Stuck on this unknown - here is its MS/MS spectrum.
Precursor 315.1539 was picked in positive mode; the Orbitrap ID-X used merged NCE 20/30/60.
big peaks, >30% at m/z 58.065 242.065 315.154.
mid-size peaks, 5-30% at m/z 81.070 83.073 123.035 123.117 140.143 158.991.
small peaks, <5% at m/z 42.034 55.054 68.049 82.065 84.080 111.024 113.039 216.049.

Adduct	[M+H]+
Neutral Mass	314.1464
Precursor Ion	C15H24FN2O2S+
Fragments	242.065 C11H13FNO2S+, 140.143 C9H18N+, 58.065 C3H8N+
Formula	C15H23FN2O2S
Rdbe	5
Smiles	CC1(C)CC(NS(=O)(=O)c2ccccc2F)CC(C)(C)N1
